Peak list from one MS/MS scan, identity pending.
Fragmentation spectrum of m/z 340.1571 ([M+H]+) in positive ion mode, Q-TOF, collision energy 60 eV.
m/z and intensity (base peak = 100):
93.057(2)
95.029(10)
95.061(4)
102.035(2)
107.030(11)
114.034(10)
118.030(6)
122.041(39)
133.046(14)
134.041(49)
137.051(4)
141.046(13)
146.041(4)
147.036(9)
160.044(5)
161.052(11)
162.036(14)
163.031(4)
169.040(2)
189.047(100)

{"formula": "C18H18FN5O", "smiles": "Cn1cc(C2CCCN2C(=O)c2cnn(-c3ccccc3F)c2)cn1"}
